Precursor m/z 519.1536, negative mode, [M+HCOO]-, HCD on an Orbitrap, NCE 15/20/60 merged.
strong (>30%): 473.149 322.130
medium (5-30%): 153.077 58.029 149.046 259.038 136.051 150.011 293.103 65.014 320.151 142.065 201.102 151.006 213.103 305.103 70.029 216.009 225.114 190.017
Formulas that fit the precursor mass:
C12H25Cl2F5N10 (-1.5 ppm), C16H27N8O5PS (-1.8 ppm), C25H23ClN6O2 (-3.6 ppm), C13H22F4N10O3S (+4.4 ppm), C17H31F5O5S2 (+4.4 ppm); 168 CHNOPSFCl formulas within 5 ppm
Composition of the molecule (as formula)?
C25H23ClN6O2
Which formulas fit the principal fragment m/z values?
473.149 C25H22ClN6O2-; 322.130 C17H16N5O2-; 293.103 C16H13N4O2-; 149.046 C6H5N4O-; 58.029 C2H4NO-
Functional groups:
amide; benzene ring; indole; aryl chloride
Known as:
4-[7-(4-CHLOROPHENYL)-8-OXO-7H,8H-[1,2,4]TRIAZOLO[4,3-A]PYRAZIN-3-YL]-N-[2-(1H-INDOL-3-YL)ETHYL]BUTANAMIDE
Propose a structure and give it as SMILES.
c1(Cl)ccc(-n2ccn3c(CCCC(=O)NCCc4c[nH]c5ccccc45)nnc3c2=O)cc1
